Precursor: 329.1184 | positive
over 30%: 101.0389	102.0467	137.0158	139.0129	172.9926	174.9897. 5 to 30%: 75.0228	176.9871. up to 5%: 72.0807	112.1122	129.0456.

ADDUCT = [M+H]+
FORMULA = C16H22Cl2N2O
PRECURSOR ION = C16H23Cl2N2O+
GROUPS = amide; tertiary amine; benzene ring; pyrrolidine; aryl chloride
SMILES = C1CCCN1C(C)CNC(=O)C(C)c1c(Cl)cccc1Cl
NAME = 2-(2,6-dichlorophenyl)-N-[2-(pyrrolidin-1-yl)propyl]propanamide
INSTRUMENT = Bruker timsTOF Pro 2
COLLISION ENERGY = 60 eV
CCS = 174.2
